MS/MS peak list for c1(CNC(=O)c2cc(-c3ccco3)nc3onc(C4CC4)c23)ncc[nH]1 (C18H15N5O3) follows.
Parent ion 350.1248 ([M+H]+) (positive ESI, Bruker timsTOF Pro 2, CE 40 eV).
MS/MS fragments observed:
260.038 [1000]
120.045 [800]
96.045 [781]
81.045 [681] "C4H5N2+"
119.037 [475]
197.072 [409] "C12H9N2O+"
213.091 [404]
169.077 [286] "C11H9N2+"
91.042 [182]
225.066 [162] "C13H9N2O2+"
CCS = 190.2
